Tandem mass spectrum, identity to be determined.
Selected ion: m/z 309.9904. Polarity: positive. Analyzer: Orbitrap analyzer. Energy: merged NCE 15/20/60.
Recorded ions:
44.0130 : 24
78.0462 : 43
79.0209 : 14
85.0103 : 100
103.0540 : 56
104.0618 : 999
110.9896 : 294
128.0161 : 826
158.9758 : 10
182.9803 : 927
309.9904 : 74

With [M+H]+ as the ion type, we get M = 309.9904 - 1.0073 = 308.9831.
Elemental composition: C13H12BrNOS, +2.7 ppm, RDBE 8.
Key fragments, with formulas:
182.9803 C8H8Br+, loss of C5H5NOS
128.0161 C5H6NOS+, loss of C8H7Br
110.9896 C5H3OS+, loss of C8H10BrN
104.0618 C8H8+, loss of C5H5BrNOS
103.0540 C8H7+, loss of C5H6BrNOS
85.0103 C4H5S+, loss of C9H8BrNO
78.0462 C6H6+, loss of C7H7BrNOS
Putative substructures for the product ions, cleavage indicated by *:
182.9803 *C(C)c1ccc(Br)cc1
128.0161 *NC(=O)c1cccs1
110.9896 *C(=O)c1cccs1
104.0618 *c1ccc(C(*)C)cc1
Pretty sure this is N-[1-(4-bromophenyl)ethyl]thiophene-2-carboxamide, C13H12BrNOS, SMILES CC(NC(=O)c1cccs1)c1ccc(Br)cc1.
